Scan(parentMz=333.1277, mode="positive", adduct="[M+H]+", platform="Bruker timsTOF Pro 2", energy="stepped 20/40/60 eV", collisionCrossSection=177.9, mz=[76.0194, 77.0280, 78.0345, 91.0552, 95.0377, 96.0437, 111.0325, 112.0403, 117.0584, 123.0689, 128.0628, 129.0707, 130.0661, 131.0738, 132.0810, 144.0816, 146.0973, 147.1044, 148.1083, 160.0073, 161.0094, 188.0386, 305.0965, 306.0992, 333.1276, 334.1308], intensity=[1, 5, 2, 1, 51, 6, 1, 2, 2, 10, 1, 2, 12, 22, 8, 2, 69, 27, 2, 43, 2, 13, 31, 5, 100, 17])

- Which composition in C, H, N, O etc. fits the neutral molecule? C17H20N2O3S
- Enter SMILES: CCOc1ccc(S(=O)(=O)N2CCCc3ccc(C)cc32)cn1
